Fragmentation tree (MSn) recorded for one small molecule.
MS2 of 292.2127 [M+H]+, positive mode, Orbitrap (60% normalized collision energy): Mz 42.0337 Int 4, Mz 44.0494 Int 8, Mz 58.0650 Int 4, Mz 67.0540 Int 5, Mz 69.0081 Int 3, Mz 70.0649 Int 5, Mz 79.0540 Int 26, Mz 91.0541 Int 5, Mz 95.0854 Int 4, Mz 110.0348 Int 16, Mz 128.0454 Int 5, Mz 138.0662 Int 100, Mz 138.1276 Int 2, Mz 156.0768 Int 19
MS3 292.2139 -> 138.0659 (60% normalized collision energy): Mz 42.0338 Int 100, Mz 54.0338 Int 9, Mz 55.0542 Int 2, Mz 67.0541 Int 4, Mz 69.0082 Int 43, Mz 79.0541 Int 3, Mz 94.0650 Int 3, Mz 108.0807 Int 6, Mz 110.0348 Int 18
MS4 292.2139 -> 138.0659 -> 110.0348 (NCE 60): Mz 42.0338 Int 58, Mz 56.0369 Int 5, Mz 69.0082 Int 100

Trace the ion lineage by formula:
C15H26N5O+ -(C9H18N2)-> C6H8N3O+ -(C2H4)-> C4H4N3O+
{"formula": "C15H25N5O", "smiles": "C1CN(C)C2(C1)CCN(C(=O)c1nn(CC)nc1C)CC2"}
